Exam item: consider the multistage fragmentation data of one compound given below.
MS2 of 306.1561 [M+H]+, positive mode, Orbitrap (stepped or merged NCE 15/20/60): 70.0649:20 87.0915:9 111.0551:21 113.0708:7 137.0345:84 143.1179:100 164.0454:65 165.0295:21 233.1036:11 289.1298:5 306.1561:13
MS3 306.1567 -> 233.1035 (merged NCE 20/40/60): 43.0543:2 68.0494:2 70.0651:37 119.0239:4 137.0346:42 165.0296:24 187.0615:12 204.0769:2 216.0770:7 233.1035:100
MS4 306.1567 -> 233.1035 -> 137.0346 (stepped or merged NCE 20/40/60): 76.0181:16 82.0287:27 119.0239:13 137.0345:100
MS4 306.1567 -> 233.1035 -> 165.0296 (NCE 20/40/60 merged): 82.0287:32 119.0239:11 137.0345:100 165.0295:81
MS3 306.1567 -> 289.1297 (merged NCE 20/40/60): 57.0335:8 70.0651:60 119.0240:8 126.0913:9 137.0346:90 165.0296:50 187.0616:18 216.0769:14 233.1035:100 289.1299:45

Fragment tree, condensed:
C14H20N5O3+ -(C3H7NO)-> C11H13N4O2+ -(C5H8N2)-> C6H5N2O2+
C14H20N5O3+ -(H3N)-> C14H17N4O3+
Candidate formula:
C14H19N5O3
Give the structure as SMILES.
CCC(=O)N1CCC(NC(=O)Nc2ccc(C(N)=O)nc2)C1
